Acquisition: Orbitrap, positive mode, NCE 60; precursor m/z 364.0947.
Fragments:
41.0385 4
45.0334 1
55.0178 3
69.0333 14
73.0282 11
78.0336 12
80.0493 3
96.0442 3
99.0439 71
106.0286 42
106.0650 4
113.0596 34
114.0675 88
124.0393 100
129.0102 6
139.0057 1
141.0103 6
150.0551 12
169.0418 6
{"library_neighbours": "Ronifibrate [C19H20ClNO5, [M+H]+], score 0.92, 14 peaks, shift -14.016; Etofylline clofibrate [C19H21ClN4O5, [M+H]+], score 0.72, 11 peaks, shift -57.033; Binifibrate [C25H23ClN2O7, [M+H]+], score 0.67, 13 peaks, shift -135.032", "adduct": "[M+H]+", "candidate_formulas": "C18H18ClNO5 (+0.2 ppm), C13H21ClF3NO3S (-2.4 ppm), C19H19ClFNOS (+3.9 ppm), C15H23FNO2PS2 (-4.9 ppm); 56 CHNOPSFCl formulas within 5 ppm", "formula": "C18H18ClNO5", "fragments": "150.0551 C8H8NO2+, 124.0393 C6H6NO2+, 114.0675 C6H10O2+, 113.0596 C6H9O2+, 106.0286 C6H4NO+, 99.0439 C5H7O2+, 78.0336 C5H4N+, 69.0333 C4H5O+", "rdbe": "10", "groups": "ester, benzene ring, pyridine, aryl chloride", "smiles": "CC(C)(Oc1ccc(Cl)cc1)C(=O)OCCOC(=O)c1cccnc1", "name": "Etofibrate"}
